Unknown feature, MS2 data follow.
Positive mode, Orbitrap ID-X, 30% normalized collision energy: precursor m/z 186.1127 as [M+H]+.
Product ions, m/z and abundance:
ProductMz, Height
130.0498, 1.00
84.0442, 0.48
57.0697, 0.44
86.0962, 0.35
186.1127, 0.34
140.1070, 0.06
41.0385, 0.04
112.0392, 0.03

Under [M+H]+, neutral M equals 186.1127 - 1.0073 = 185.1054 Da.
The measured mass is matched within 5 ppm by C9H15NO3 alone (+1.2 ppm, RDBE 3).
Diagnostic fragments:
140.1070 C8H14NO+, loss of formic acid (or H2O + CO) (CH2O2)
130.0498 C5H8NO3+, loss of butene (C4H8)
112.0392 C5H6NO2+, loss of C4H10O
86.0962 C5H12N+, loss of C4H4O3
84.0442 C4H6NO+, loss of C5H10O2
57.0697 C4H9+, loss of C5H7NO3; butyl cation
41.0385 C3H5+, loss of C6H11NO3
Identified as CC(C)CN1CC(C(=O)O)CC1=O (molecular formula C9H15NO3).
